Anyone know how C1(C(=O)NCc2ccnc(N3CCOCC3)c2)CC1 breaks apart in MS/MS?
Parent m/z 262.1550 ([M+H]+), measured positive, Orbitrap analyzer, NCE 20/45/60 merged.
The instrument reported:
{"mz": [69.033,80.049,92.049,107.060,121.076,132.068,133.076,134.084,148.087,149.095,150.102,176.082,177.102,178.110,194.129,218.129,262.155],
 "I": [13,2,2,2,9,5,7,18,4,5,5,3,4,3,7,12,100],
 "annotation": ["C4H5O+","C5H6N+","C6H6N+","C6H7N2+","C7H9N2+","C8H8N2+","C8H9N2+","C8H10N2+","C8H10N3+","C8H11N3+","C8H12N3+","C9H10N3O+","C10H13N2O+","C10H14N2O+","C10H16N3O+","C12H16N3O+","C14H20N3O2+"]}
